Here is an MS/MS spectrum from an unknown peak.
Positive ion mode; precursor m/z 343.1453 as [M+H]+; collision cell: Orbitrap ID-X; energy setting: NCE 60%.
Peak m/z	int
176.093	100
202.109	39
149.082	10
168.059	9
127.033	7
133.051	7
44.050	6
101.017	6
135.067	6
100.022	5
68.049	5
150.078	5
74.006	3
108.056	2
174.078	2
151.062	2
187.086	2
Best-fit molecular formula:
C15H18N8S
Compound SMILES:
n1(C)cnc2c(N3CCN(c4nc(C5CC5)ns4)CC3)ncnc21
Putative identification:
6-[4-(3-cyclopropyl-1,2,4-thiadiazol-5-yl)piperazin-1-yl]-9-methyl-9H-purine
